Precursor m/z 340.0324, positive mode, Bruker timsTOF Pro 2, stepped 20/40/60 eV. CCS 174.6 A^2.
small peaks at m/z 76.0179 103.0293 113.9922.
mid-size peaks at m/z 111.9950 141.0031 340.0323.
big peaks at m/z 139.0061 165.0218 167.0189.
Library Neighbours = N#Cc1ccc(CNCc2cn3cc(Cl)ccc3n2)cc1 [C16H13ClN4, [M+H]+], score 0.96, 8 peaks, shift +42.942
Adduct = [M+H]+
Formula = C14H11ClFN3O2S
Fragments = 165.0218 C8H6ClN2+
Smiles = O=S(=O)(NCc1cn2cc(Cl)ccc2n1)c1ccc(F)cc1
Name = N-({6-chloroimidazo[1,2-a]pyridin-2-yl}methyl)-4-fluorobenzene-1-sulfonamide
